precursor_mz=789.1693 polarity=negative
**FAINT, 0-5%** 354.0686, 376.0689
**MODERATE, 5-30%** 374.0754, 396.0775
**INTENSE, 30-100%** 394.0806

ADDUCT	[2M-H]-
NEUTRAL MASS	395.0882
FORMULA	C15H20ClF2N3O3S
INSTRUMENT	Bruker timsTOF Pro 2
COLLISION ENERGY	stepped 20/40/60 eV
CCS	249.0
